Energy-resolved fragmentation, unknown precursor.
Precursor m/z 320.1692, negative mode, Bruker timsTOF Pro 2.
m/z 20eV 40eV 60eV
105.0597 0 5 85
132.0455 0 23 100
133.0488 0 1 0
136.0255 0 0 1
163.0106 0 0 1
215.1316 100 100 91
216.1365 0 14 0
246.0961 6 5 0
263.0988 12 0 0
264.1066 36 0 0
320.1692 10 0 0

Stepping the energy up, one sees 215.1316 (C14H17NO-) lose its lead to 132.0455 (C8H6NO-).
What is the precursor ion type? [M-H]-
Peak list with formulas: 264.1066 C14H18NO2S-, 263.0988 C14H17NO2S-, 215.1316 C14H17NO-, 132.0455 C8H6NO-, 105.0597 C7H7N-
Elemental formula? C18H27NO2S
Any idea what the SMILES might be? O=S(Cc1cccc(NC(=O)C2CCCCC2)c1)C(C)(C)C
